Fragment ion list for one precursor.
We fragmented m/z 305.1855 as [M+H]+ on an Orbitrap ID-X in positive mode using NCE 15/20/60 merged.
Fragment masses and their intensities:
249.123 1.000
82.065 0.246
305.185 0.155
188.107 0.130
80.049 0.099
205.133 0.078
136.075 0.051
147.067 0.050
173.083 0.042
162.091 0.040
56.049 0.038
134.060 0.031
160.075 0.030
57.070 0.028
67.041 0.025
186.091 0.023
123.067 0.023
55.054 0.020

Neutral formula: C17H24N2O3. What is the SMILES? COc1cccc(N2CC3CC2CN3C(=O)OC(C)(C)C)c1.
